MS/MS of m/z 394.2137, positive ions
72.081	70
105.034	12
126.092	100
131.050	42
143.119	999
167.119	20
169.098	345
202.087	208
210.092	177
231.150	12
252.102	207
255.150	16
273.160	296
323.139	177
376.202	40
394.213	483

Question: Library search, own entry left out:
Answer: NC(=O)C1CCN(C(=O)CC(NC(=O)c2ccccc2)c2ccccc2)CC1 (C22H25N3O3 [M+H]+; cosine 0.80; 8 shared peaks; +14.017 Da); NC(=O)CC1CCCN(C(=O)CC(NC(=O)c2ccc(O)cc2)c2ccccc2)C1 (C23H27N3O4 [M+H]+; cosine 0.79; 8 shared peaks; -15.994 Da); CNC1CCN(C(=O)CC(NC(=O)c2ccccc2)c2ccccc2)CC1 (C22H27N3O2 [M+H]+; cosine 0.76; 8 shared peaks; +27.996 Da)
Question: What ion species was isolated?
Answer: [M+H]+
Question: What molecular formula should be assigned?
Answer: C23H27N3O3
Question: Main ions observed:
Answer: 323.139 C19H19N2O3+; 273.160 C16H21N2O2+; 252.102 C16H14NO2+; 210.092 C14H12NO+; 202.087 C12H12NO2+; 169.098 C8H13N2O2+; 143.119 C7H15N2O+; 126.092 C7H12NO+
Question: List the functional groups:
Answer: amide; benzene ring; pyrrolidine
Question: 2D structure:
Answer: O=C(CC(NC(=O)c1ccccc1)c1ccccc1)NCCC(=O)N1CCCC1
Question: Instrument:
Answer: Bruker timsTOF Pro 2
Question: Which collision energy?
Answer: 20 eV
Question: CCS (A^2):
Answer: 201.2
